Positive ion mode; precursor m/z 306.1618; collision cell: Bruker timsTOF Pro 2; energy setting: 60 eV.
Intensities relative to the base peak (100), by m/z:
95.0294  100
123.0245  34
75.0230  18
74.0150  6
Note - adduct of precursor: [M+H]+. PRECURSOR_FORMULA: C16H21FN3O2+. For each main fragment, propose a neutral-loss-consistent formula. 123.0245 C7H4FO+; 95.0294 C6H4F+; 75.0230 C6H3+. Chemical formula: C16H20FN3O2. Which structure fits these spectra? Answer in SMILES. O=C1CCC(CN2CCN(C(=O)c3cccc(F)c3)CC2)N1.
